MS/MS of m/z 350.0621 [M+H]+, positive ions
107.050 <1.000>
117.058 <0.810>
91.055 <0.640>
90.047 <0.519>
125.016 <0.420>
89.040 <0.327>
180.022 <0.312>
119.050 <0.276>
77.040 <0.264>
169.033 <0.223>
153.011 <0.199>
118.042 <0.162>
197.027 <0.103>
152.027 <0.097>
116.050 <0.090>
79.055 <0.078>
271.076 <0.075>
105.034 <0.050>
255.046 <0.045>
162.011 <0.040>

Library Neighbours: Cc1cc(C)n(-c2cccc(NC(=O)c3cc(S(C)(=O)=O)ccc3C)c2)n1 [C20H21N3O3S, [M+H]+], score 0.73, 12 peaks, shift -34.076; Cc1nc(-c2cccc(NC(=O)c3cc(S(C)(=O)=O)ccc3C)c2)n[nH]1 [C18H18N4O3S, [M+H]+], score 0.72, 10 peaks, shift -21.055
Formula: C17H16ClNO3S
Fragments: 125.016 C7H6Cl+; 117.058 C8H7N+; 91.055 C7H7+; 90.047 C7H6+; 89.040 C7H5+
Rdbe: 10
Smiles: C1c2c(Cl)cccc2CN1C(=O)c1cc(S(C)(=O)=O)ccc1C
Instrument: Bruker timsTOF Pro 2
Collision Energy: 60 eV
Ccs: 184.8
